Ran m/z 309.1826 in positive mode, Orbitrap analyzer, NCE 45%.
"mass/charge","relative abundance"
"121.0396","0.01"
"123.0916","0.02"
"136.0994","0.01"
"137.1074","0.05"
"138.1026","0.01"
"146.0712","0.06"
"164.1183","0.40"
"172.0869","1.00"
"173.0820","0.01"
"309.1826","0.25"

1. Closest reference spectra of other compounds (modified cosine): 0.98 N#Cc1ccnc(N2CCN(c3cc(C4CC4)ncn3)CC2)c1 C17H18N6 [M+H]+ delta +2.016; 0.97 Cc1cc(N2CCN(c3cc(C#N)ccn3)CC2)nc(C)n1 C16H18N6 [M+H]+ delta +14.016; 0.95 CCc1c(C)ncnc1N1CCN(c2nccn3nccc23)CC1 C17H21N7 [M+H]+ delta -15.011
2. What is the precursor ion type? [M+H]+
3. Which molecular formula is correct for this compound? C17H20N6
4. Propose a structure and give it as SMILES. CCc1cc(N2CCN(c3cc(C#N)ccn3)CC2)nc(C)n1
